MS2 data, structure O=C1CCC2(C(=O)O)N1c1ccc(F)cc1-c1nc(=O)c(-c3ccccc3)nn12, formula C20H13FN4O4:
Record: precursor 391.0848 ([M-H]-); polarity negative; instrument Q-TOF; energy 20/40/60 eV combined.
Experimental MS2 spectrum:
HIGH, >30%: 135.037; 216.058; 244.053; 291.094; 294.069; 347.095
MID, 5-30%: 162.037; 189.047; 191.027; 210.073; 229.042; 263.100; 266.074
LOW, <5%: 203.026; 238.066; 261.084
CCS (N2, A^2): 253.8
